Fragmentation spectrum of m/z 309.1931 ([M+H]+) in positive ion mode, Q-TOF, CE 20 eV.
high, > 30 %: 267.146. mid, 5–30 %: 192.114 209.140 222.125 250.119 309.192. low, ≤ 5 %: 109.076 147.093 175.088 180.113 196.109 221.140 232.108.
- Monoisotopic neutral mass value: 308.1848
- Top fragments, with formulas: 267.146 C12H19N4O3+, 250.119 C12H16N3O3+, 222.125 C11H16N3O2+, 209.140 C10H17N4O+, 196.109 C9H14N3O2+, 192.114 C10H14N3O+, 175.088 C10H11N2O+, 109.076 C6H9N2+
- What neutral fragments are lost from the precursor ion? C3H6 (propene) to 267.146
- Best-fit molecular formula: C15H24N4O3
- Compute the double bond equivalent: 6
- Functional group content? amide; pyrrolidine; pyrazole
- Structure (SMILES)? Cc1c(C2CN(C(=O)COC(C)C)CC2C(N)=O)cnn1C
